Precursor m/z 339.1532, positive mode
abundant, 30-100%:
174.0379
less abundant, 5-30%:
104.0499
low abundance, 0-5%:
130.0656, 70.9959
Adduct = [M+H]+
Formula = C20H22N2OS
Fragments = 174.0379 C10H8NS+; 130.0656 C9H8N+
Smiles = Cc1ccccc1CC(CO)NCc1cnc(-c2ccccc2)s1
Instrument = Bruker timsTOF Pro 2
Collision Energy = 20/40/60 eV combined
Ccs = 180.9
